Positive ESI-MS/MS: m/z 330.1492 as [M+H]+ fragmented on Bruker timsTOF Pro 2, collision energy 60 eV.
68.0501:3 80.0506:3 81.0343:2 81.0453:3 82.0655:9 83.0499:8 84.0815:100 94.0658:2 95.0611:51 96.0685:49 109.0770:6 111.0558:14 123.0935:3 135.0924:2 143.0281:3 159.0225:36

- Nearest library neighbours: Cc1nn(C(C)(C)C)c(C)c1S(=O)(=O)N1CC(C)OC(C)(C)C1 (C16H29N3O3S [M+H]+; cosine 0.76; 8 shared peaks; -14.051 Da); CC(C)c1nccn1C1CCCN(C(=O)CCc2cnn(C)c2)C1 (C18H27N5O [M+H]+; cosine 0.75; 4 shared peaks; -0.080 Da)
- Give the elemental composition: C14H23N3O4S
- Assign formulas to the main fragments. 96.0685 C5H8N2+; 95.0611 C5H7N2+; 84.0815 C5H10N+
- SMILES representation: Cc1c(S(=O)(=O)N2CC(C)(C)OC3(CCOC3)C2)cnn1C
